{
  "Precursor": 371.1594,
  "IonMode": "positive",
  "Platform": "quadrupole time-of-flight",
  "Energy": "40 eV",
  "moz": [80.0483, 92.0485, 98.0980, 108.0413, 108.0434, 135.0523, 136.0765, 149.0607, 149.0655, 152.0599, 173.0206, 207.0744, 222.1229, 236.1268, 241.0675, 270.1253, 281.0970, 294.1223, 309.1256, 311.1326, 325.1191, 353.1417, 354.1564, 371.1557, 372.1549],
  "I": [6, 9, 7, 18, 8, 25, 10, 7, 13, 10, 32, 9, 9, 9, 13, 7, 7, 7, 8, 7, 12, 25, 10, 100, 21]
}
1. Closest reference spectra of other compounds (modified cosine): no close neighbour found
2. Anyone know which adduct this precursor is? [M+Na]+
3. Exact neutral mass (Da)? 348.1685
4. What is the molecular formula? C18H24N2O5
5. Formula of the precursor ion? C18H24N2NaO5+
6. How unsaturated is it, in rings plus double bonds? 8
7. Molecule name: 1-(4-cyclopropoxy-2-methoxybenzoyl)-2-(methoxymethyl)pyrrolidine-2-carboxamide
8. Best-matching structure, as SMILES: C1CCC(COC)(C(N)=O)N1C(=O)c1ccc(OC2CC2)cc1OC
